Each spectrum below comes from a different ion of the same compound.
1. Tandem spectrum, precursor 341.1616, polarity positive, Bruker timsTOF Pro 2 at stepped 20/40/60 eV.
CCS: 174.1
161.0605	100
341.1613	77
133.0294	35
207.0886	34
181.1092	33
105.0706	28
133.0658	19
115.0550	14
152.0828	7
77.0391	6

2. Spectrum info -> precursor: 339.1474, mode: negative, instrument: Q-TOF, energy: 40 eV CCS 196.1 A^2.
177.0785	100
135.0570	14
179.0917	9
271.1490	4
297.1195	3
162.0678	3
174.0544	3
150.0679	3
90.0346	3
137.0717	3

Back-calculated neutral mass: 340.1543 from 341.1616 as [M+H]+; 340.1547 from 339.1474 as [M-H]-.
Deduce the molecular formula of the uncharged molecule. C18H20N4O3
Assign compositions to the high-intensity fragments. from the [M-H]- precursor, 177.0785 C8H9N4O-, 135.0570 C7H7N2O-
Annotated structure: C=CCOc1ccccc1C(=O)N1CCC(c2cc(O)nc(N)n2)C1
